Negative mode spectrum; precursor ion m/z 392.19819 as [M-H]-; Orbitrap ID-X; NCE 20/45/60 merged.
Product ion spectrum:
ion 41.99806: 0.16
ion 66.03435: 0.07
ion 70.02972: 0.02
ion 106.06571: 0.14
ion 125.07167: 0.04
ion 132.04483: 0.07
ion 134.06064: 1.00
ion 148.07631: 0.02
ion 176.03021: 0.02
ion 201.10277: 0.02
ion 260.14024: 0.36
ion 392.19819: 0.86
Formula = C23H27N3O3
Precursor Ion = C23H26N3O3-
Fragments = 260.14024 C14H18N3O2-; 134.06064 C8H8NO-; 132.04483 C8H6NO-; 125.07167 C6H9N2O-; 106.06571 C7H8N-; 66.03435 C4H4N-; 41.99806 CNO-
Diagnostic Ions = 41.99806 = cyanate
Smiles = C1CC(NC(=O)c2cc(C3CC3)[nH]c(=O)c2)CCN1C(=O)CCc1ccccc1
